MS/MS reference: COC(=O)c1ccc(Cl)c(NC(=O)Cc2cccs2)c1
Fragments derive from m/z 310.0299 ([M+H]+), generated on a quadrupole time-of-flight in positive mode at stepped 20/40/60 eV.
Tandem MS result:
"m/z","intensidade"
"97.0109","1.00"
"99.0266","0.23"
"154.0057","0.12"
"184.0168","0.11"
"214.0325","0.15"
"242.0276","0.29"
"278.0045","0.96"
